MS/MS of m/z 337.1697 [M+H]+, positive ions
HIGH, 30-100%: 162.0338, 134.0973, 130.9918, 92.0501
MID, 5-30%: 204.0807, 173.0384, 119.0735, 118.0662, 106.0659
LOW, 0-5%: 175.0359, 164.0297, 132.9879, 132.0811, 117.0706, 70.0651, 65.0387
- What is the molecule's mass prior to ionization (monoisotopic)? 336.1620
- Candidate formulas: C16H24N4O2S (+1.3 ppm), C13H22F6N2O (-3.6 ppm), C11H25ClN8S (+3.8 ppm), C21H21FN2O (-4.1 ppm), C23H25Cl (-6.1 ppm); 42 CHNOPSFCl formulas within 10 ppm
- Top-ranked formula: C16H24N4O2S
- IHD? 7
- Structure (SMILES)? CC(C)C(c1cccnc1)N(C)S(=O)(=O)c1cn(C(C)C)cn1
- Instrument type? Bruker timsTOF Pro 2
- Collision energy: 40 eV
- CCS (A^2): 180.8
